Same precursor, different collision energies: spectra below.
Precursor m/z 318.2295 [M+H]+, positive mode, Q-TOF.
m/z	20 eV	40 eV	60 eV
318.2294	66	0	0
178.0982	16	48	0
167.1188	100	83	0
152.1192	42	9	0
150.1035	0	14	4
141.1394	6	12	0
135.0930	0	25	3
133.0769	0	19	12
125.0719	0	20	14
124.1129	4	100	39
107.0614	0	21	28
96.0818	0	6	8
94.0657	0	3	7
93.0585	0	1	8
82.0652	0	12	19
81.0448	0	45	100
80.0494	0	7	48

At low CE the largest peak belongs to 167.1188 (C9H15N2O+); by high CE, 81.0448 (C4H5N2+) is largest.
FRAGMENTS: 178.0982 C9H12N3O+; 167.1188 C9H15N2O+; 152.1192 C8H14N3+; 150.1035 C8H12N3+; 141.1394 C8H17N2+; 135.0930 C8H11N2+; 133.0769 C8H9N2+; 125.0719 C6H9N2O+
FORMULA: C17H27N5O
NAME: N-[1-(prop-2-en-1-yl)piperidin-4-yl]-2-(1H-pyrazol-4-yl)piperidine-1-carboxamide
SMILES: C=CCN1CCC(NC(=O)N2CCCCC2c2cn[nH]c2)CC1
